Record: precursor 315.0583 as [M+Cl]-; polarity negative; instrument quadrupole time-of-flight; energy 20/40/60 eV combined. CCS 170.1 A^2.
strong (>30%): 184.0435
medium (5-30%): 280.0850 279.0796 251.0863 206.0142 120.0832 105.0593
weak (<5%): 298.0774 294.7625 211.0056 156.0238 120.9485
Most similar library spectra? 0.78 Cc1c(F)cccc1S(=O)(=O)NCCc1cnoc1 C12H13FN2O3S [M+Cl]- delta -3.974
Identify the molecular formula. C13H16N2O3S
Top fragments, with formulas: 280.0850 C13H16N2O3S-, 279.0796 C13H15N2O3S-, 251.0863 C12H15N2O2S-, 184.0435 C8H10NO2S-
What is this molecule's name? 3-ethyl-N-[2-(1,2-oxazol-4-yl)ethyl]benzene-1-sulfonamide
Identify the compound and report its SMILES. CCc1cccc(S(=O)(=O)NCCc2cnoc2)c1
